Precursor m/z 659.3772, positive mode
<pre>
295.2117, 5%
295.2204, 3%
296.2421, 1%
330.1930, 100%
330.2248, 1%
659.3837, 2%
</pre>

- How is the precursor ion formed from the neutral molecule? [2M+H]+
- Suggest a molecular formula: C17H23N5O2
- Assign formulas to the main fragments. 330.1930 C17H24N5O2+
- MS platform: Bruker timsTOF Pro 2
- CE: 20 eV
- Collision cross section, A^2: 237.5
